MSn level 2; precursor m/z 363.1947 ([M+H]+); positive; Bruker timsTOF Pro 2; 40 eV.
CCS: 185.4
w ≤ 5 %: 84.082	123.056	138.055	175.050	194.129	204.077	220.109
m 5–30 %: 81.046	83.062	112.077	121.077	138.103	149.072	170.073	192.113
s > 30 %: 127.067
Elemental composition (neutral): C17H23FN6O2. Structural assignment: N(Cc1cnn(CCF)c1)C(=O)C1CC(=O)N(CC)C1c1nccn1C.
